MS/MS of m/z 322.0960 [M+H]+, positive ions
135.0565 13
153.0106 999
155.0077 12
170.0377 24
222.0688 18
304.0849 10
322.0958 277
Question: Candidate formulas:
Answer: C9H19F3N3O2PS (-0.1 ppm), C14H8FN9 (+0.2 ppm), C15H16ClN3O3 (+2.2 ppm), C19H16NO2P (-9.8 ppm), C13H15ClF3N3O (+9.8 ppm); 68 CHNOPSFCl formulas within 10 ppm
Question: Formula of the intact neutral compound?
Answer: C15H16ClN3O3
Question: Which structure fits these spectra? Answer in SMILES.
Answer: Cc1ccc(C(=O)NC2COCC2Oc2cn[nH]c2)c(Cl)c1
Question: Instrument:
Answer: Bruker timsTOF Pro 2
Question: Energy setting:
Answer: 20 eV
Question: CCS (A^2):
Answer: 167.0
